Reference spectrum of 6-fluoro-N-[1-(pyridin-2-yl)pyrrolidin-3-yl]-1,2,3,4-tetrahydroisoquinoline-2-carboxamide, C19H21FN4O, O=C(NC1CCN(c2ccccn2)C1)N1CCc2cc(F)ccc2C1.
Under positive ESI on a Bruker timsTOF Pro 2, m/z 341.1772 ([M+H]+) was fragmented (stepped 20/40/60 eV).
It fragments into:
78.035;3,119.061;2,132.069;5,133.045;3 <C9H6F+>,135.061;5 <C9H8F+>,145.077;4,147.093;18,160.057;12 <C10H7FN+>,178.067;5 <C10H9FNO+>,190.098;100 <C10H12N3O+>,341.178;9 <C19H22FN4O+>
